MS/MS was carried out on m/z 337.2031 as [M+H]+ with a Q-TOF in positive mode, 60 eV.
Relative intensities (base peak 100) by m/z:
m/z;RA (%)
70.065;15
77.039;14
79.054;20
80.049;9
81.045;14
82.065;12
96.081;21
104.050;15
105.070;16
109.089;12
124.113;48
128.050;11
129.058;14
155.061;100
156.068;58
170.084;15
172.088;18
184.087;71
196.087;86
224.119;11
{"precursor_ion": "C20H25N4O+", "fragments": "196.087 C12H10N3+, 184.087 C11H10N3+, 156.068 C10H8N2+, 155.061 C10H7N2+, 124.113 C8H14N+", "diagnostic_ions": "70.065 = pyrrolinium (proline/pyrrolidine immonium)", "formula": "C20H24N4O", "rdbe": "11", "groups": "amide, aniline nitrogen, benzene ring, pyrrolidine, pyrimidine", "smiles": "CC(=O)N1CCCC1C1CCCN1c1ccnc(-c2ccccc2)n1"}
